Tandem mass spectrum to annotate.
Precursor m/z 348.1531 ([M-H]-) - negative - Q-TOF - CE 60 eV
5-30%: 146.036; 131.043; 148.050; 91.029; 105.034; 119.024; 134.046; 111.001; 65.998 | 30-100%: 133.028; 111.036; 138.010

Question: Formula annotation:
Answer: C18H21F2N3O2
Question: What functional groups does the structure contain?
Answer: amide; benzene ring; pyrazole
Question: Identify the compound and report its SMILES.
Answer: Cn1ncc(C(=O)NCC2(CC)OCCc3ccccc32)c1C(F)F
